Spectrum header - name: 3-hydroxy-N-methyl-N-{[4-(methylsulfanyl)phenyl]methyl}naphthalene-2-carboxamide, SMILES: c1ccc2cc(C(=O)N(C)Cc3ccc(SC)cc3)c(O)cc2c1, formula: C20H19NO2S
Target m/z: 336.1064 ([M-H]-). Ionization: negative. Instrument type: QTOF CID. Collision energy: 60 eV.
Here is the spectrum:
109.0116 207 C6H5S-
114.0480 557 C9H6-
134.0071 886
136.0227 999
142.0411 37 C10H6O-
143.0506 471 C10H7O-
150.0385 392 C8H8NS-
288.0494 341 C18H10NOS-
